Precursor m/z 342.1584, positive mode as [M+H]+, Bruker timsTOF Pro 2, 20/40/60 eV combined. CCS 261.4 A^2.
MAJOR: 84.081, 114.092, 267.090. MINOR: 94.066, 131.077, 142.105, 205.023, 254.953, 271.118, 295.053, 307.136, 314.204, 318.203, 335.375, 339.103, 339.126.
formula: C16H24ClN3O3
groups: amide, alcohol, tertiary amine, aniline nitrogen, benzene ring, morpholine, aryl chloride
name: 3-chloro-N-(3-hydroxypropyl)-4-{[2-(morpholin-4-yl)ethyl]amino}benzamide
smiles: O=C(NCCCO)c1ccc(NCCN2CCOCC2)c(Cl)c1
